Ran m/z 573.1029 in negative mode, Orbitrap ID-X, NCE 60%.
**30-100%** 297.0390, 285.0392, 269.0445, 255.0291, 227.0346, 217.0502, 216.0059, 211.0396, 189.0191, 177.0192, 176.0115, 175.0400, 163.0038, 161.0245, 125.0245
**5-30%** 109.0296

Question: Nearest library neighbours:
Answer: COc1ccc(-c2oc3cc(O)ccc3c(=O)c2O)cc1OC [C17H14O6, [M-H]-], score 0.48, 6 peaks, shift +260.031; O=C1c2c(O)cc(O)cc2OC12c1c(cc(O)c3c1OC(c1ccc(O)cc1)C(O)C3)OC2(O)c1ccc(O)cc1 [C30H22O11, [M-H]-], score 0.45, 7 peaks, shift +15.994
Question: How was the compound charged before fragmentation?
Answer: [M-H]-
Question: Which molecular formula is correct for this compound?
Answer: C30H22O12
Question: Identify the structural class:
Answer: Phenylpropanoids and polyketides > 2-arylbenzofuran flavonoids
Question: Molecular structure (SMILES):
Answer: O=C1Oc2cc(O)c3c(c2C12c1c(O)cc(O)cc1OC2c1ccc(O)c(O)c1)OC(c1ccc(O)c(O)c1)C(O)C3
